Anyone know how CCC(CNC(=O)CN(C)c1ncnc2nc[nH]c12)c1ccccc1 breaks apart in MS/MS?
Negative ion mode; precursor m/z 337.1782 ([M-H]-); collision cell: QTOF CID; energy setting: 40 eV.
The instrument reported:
    117.022(5)
    118.029(25)
    132.044(11)
    133.040(4)
    133.052(5)
    145.039(13)
    146.047(18)
    147.055(22)
    148.063(24)
    160.063(100)
    161.060(5)
    162.079(43)
    173.035(51)
    188.058(22)
    203.068(4)
    337.180(18)
